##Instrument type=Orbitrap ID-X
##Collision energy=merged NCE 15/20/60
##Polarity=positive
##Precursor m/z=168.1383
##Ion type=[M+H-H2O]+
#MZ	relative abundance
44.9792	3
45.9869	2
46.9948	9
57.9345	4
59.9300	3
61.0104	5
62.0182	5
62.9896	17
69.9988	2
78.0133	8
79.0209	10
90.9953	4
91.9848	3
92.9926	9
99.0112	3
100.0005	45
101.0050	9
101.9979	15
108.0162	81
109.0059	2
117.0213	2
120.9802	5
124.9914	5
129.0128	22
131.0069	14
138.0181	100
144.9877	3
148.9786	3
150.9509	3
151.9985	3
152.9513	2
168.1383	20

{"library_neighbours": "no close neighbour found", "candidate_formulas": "C10H19NO2 (+0.1 ppm)", "formula": "C10H19NO2", "smiles": "CC(C)CN1CCC(C(=O)O)CC1"}
